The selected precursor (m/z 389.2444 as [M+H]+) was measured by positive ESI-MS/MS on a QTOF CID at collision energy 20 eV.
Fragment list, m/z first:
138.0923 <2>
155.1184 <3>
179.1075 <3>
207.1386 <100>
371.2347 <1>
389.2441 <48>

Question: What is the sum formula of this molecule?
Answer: C22H32N2O4
Question: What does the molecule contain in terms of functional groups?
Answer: amide; lactam; benzene ring
Question: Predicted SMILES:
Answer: C1(NC(=O)C(C)(C)c2ccc(OCC)c(OCC)c2)CCC(=O)NC12CCC2
